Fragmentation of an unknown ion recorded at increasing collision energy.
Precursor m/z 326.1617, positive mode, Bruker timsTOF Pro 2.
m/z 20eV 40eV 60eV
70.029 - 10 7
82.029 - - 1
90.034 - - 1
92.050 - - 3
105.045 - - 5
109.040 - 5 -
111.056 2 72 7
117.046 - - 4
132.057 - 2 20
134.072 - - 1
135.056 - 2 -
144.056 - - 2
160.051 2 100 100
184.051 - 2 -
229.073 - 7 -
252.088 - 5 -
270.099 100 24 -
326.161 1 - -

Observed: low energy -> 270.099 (C13H12N5O2+) base peak; high energy -> 160.051 (C8H6N3O+) base peak.
What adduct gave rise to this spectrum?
[M+H]+
Major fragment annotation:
270.099 C13H12N5O2+, 160.051 C8H6N3O+, 132.057 C7H6N3+, 111.056 C5H7N2O+
Elemental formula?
C17H19N5O2
Structure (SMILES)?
COc1cc(C(=O)Nc2nc3ccccc3n2C(C)(C)C)ncn1
